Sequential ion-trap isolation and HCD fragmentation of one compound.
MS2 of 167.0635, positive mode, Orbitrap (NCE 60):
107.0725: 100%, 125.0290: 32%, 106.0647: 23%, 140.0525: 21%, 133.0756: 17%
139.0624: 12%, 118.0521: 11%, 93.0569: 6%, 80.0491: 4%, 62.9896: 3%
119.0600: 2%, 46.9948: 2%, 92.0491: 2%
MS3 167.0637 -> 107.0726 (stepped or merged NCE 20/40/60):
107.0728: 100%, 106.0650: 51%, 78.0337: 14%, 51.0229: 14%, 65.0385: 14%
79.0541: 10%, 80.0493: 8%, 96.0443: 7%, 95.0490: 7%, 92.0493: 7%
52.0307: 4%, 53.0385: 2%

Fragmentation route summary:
C8H11N2S+ -(CH2NS)-> C7H9N+
ADDUCT	[M+H]+
FORMULA	C8H10N2S
CLASS	Organoheterocyclic compounds > Pyridines and derivatives
SMILES	CCc1cc(C(=N)S)ccn1
NAME	ethionamide
